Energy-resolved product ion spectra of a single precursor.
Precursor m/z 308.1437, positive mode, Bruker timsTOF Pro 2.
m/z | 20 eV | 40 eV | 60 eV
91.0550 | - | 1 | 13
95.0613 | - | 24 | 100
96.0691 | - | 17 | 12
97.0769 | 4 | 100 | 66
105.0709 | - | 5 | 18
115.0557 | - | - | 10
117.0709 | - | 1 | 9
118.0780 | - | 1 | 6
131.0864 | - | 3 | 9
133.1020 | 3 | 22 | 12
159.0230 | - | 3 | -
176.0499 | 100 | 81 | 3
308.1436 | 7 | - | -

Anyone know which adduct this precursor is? [M+H]+. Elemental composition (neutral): C15H21N3O2S. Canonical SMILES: Cc1cccc(C(C)NS(=O)(=O)c2c(C)cnn2C)c1C. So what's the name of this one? N-[1-(2,3-dimethylphenyl)ethyl]-1,4-dimethyl-1H-pyrazole-5-sulfonamide.
